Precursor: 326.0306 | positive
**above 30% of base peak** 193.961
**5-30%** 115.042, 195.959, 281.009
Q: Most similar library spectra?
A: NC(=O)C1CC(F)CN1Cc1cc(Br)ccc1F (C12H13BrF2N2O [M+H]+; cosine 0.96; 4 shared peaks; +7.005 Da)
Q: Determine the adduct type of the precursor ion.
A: [M+H]+
Q: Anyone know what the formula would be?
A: C13H13BrFN3O
Q: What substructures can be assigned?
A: amide, tertiary amine, nitrile, benzene ring, pyrrolidine, aryl bromide
Q: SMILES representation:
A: N#Cc1ccc(CN2CC(F)CC2C(N)=O)c(Br)c1
Q: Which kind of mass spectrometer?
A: Bruker timsTOF Pro 2
Q: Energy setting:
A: 40 eV
Q: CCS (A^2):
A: 163.7
